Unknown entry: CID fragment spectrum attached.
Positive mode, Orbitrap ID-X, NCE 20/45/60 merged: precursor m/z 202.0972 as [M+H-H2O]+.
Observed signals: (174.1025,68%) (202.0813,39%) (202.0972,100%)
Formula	C11H13N3O2
Smiles	Cc1ccc(C)n1-c1c(C(=O)O)cnn1C
